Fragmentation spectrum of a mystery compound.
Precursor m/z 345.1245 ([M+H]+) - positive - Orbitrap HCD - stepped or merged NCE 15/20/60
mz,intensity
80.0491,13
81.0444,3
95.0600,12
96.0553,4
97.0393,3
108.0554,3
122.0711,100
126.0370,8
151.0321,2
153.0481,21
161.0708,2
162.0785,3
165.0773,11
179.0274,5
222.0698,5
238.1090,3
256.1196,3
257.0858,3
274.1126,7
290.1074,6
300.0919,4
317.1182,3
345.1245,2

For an [M+H]+ ion, the uncharged species has mass 345.1245 - 1.0073 = 344.1172 Da.
Candidates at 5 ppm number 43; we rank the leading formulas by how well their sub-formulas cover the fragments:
C14H16N8OS +1.3 ppm, 99%
C11H17FN8O2S -2.0 ppm, 99%
C12H21N6O2PS -3.5 ppm, 97%
Rather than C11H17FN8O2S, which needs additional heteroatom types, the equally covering C14H16N8OS is selected (+1.3 ppm, RDBE 11).
Main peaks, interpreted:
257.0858 C13H13N4S+, loss of CH4N4O
165.0773 C7H9N4O+, loss of C7H8N4S
126.0370 C6H8NS+, loss of C8H9N7O
122.0711 C6H8N3+, loss of C8H9N5OS
96.0553 C4H6N3+, loss of C10H11N5OS
Assigned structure c1(-n2cnnn2)sc(C)c(C)c1C(=O)NCCNc1ncccn1; molecular formula C14H16N8OS.
